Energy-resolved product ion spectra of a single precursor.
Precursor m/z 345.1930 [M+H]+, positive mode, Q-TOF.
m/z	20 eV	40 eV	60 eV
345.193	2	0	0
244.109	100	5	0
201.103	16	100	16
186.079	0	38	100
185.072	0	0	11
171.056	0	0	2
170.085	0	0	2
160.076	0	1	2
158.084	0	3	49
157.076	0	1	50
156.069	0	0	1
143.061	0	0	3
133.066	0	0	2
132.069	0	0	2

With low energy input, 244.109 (C13H14N3O2+) is the prominent product ion; with high energy input, 186.079 (C11H10N2O+) is.
{"fragments": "244.109 C13H14N3O2+, 201.103 C12H13N2O+, 186.079 C11H10N2O+, 185.072 C11H9N2O+, 158.084 C10H10N2+, 157.076 C10H9N2+", "formula": "C18H24N4O3", "smiles": "COc1cccc(C(NC(=O)N2CCOCC2C)c2nccn2C)c1"}
